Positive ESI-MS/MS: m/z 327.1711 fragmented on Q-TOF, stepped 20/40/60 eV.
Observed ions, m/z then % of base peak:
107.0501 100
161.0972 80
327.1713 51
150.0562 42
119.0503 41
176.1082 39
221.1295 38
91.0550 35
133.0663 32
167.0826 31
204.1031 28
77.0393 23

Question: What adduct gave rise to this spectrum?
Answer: [M+H]+
Question: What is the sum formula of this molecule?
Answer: C19H22N2O3
Question: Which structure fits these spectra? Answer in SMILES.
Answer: O=C(NCc1ccccc1OCC1CC1)c1noc2c1CCCC2
